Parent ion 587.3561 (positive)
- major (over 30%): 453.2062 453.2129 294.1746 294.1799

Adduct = [2M+H]+
Formula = C15H23N3O3
Precursor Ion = C30H47N6O6+
Instrument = Bruker timsTOF Pro 2
Collision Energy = 40 eV
Ccs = 226.5
